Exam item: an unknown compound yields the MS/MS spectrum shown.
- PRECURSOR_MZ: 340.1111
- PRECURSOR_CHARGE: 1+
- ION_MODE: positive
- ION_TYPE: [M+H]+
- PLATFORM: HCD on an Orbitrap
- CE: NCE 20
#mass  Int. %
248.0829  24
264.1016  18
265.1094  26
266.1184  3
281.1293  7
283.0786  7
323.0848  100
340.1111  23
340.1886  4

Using [M+H]+, the arithmetic 340.1111 - 1.0073 gives 339.1038 Da for M.
formula_candidates=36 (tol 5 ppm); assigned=C18H17N3O2S; error=-1.0 ppm; rdbe=12
Peak-by-peak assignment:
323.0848 C18H15N2O2S+, loss of ammonia (H3N)
281.1293 C17H17N2O2+, loss of CHNS
266.1184 C17H16NO2+, loss of CH2N2S
265.1094 C17H15NO2+, loss of CH3N2S
264.1016 C17H14NO2+, loss of CH4N2S
Proposed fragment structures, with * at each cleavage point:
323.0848 *C(=S)NN=Cc1cc2oc(C)c(-c3ccccc3)c2cc1OC
281.1293 *NN=Cc1cc2oc(C)c(-c3ccccc3)c2cc1OC
266.1184 *N=Cc1cc2oc(C)c(-c3ccccc3)c2cc1OC
265.1094 *N=Cc1cc2oc(C)c(-c3ccccc3)c2cc1OC
Spectrum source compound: COc1cc2c(-c3ccccc3)c(C)oc2cc1C=NNC(N)=S, C18H17N3O2S.
